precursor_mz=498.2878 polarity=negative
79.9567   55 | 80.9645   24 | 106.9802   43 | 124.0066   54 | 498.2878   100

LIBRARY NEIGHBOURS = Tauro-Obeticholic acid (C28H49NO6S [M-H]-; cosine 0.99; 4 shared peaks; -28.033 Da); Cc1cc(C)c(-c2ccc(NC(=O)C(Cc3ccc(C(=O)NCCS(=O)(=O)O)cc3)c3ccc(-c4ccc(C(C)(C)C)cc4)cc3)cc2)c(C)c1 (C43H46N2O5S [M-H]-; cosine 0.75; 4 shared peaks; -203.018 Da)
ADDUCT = [M-H]-
FORMULA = C26H45NO6S
PRECURSOR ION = C26H44NO6S-
FRAGMENTS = 124.0066 C2H6NO3S-; 106.9802 C2H3O3S-; 80.9645 HO3S-; 79.9567 O3S-
CLASS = Bile acids, alcohols and derivatives
NP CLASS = Terpenoids; Steroids; Cholane steroids
SMILES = O=C(CCC(C)C1CCC2C3C(O)CC4CC(O)CCC4(C)C3CCC12C)NCCS(=O)(=O)O
MAIN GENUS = Homo
INSTRUMENT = Orbitrap ID-X
COLLISION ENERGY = NCE 60
